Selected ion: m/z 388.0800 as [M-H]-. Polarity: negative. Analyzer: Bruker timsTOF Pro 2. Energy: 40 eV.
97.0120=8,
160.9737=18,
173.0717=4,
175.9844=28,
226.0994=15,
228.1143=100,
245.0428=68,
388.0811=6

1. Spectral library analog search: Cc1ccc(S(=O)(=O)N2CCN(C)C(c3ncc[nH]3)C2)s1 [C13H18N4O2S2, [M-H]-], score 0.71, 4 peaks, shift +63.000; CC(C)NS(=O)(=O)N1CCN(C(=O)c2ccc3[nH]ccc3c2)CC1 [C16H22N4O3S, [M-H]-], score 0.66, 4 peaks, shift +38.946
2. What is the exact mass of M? 389.0868
3. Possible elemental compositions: C18H17ClFN5S (-1.1 ppm), C18H19N3O3S2 (+1.3 ppm), C17H15F4NO5 (-3.5 ppm), C14H23Cl2F2N3OS (-8.8 ppm); 161 CHNOPSFCl formulas within 10 ppm
4. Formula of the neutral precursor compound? C18H19N3O3S2
5. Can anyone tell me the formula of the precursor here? C18H18N3O3S2-
6. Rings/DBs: 11
7. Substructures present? amide, sulfonamide, benzene ring, indole, piperazine, thiophene
8. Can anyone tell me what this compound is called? 3-{4-[(5-methylthiophen-2-yl)sulfonyl]piperazine-1-carbonyl}-1H-indole
9. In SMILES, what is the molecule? Cc1ccc(S(=O)(=O)N2CCN(C(=O)c3c[nH]c4ccccc34)CC2)s1
